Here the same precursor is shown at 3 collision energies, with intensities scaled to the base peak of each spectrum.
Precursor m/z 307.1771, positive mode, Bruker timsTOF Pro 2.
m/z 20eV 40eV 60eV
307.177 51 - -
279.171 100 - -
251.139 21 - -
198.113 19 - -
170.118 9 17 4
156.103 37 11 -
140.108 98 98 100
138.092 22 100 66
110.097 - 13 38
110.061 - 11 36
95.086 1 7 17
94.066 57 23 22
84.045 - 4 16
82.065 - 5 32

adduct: [M+H]+
fragments: 198.113 C10H16NO3+; 170.118 C9H16NO2+; 156.103 C8H14NO2+; 140.108 C8H14NO+; 138.092 C8H12NO+; 110.097 C7H12N+; 110.061 C6H8NO+; 95.086 C7H11+
formula: C15H22N4O3
smiles: O=C(O)CCC1CCCCN1C(=O)Cn1cc(C2CC2)nn1
